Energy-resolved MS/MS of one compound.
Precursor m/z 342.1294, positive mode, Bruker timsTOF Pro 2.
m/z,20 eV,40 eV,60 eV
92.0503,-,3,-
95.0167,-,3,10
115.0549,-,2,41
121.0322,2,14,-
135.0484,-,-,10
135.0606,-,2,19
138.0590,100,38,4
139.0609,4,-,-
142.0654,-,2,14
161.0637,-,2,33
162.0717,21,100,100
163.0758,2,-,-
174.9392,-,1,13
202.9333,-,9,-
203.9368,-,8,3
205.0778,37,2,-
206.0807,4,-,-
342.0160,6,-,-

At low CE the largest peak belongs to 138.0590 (C4H12NO2S+); by high CE, 162.0717 (C10H9FN+) is largest.
What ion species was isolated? [M+H]+. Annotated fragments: 205.0778 C11H10FN2O+, 162.0717 C10H9FN+, 142.0654 C10H8N+, 138.0590 C4H12NO2S+, 121.0322 C4H9O2S+, 95.0167 C2H7O2S+. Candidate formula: C15H20FN3O3S. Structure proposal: CC(CS(C)(=O)=O)NC(=O)NCCc1c[nH]c2ccc(F)cc12.
